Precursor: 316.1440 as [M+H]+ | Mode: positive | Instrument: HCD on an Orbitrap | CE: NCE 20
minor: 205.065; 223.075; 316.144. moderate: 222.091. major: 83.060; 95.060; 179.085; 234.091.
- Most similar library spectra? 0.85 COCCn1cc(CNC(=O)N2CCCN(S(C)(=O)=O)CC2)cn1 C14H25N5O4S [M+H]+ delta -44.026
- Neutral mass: 315.1365
- Possible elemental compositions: C13H27Cl2NO3 (-0.2 ppm), C12H21N5O3S (+0.7 ppm), C10H23F2N5S2 (+1.4 ppm); 17 CHNOPSFCl formulas within 5 ppm
- MolecularFormula: C12H21N5O3S
- Can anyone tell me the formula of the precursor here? C12H22N5O3S+
- Write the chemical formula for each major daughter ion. 234.091 C8H16N3O3S+; 222.091 C7H16N3O3S+; 179.085 C6H15N2O2S+; 95.060 C5H7N2+; 83.060 C4H7N2+
- Assigned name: 4-methanesulfonyl-N-[(3-methyl-1H-pyrazol-4-yl)methyl]-1,4-diazepane-1-carboxamide
- Annotation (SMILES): Cc1[nH]ncc1CNC(=O)N1CCCN(S(C)(=O)=O)CC1
